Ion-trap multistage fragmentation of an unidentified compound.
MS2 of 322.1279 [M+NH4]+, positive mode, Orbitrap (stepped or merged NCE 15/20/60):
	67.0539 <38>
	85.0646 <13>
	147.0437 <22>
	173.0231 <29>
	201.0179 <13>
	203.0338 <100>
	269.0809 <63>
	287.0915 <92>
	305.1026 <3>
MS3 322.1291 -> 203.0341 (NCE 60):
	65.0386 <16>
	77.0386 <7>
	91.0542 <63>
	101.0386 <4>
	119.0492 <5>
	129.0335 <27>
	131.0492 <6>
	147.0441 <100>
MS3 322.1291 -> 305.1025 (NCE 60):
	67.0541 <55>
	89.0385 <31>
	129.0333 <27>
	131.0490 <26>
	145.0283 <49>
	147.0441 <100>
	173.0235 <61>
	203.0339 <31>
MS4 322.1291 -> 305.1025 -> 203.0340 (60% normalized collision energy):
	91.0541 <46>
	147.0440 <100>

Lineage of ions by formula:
C16H20NO6+ -(C5H13NO2)-> C11H7O4+
C16H20NO6+ -(H3N)-> C16H17O6+ -(C5H10O2)-> C11H7O4+
FORMULA: C16H16O6
CLASS: Furanocoumarins
NAME: Heraclenol
SMILES: CC(C)(O)C(O)COc1c2occc2cc2ccc(=O)oc12
